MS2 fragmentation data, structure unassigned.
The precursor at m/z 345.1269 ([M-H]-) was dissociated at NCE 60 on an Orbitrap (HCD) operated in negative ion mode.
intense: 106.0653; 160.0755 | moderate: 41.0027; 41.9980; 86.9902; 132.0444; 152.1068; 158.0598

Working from [M-H]-: M = 345.1269 + 1.0073 = 346.1342 Da.
Got 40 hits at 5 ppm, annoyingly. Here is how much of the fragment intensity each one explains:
C13H23ClN6OS -0.2 ppm, 100%
C18H22N2O3S -2.7 ppm, 100%
C11H22N8OS2 -4.7 ppm, 100%
Both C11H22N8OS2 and C18H22N2O3S rationalize the MS/MS pattern to the same extent, and the correct formula is C18H22N2O3S (-2.7 ppm, RDBE 9).
Can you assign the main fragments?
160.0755 C10H10NO-, loss of C8H11NO2S
158.0598 C10H8NO-, loss of C8H13NO2S
152.1068 C9H14NO-, loss of C9H7NO2S
106.0653 C7H8N-, loss of C11H13NO3S
86.9902 C3H3OS-, loss of C15H18N2O2
Identified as Cc1ccc(N=C2SC(CC(=O)O)C(=O)N2C2CCCCC2)cc1 (molecular formula C18H22N2O3S).
